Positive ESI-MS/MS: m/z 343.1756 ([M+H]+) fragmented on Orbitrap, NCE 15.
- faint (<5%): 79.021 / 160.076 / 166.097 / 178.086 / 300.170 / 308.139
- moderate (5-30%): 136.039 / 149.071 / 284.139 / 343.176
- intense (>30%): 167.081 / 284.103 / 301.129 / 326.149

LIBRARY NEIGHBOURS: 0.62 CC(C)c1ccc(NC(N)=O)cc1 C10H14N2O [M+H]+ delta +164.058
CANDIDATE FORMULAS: C18H30O2S2 (-1.2 ppm), C18H22N4O3 (-2.5 ppm), C16H21F3N4O (+4.6 ppm); 25 CHNOPSFCl formulas within 5 ppm
FORMULA: C18H22N4O3
SMILES: CC(C)Oc1ccc(NC(=O)c2cc(C3CC3)n(C)n2)cc1C(N)=O
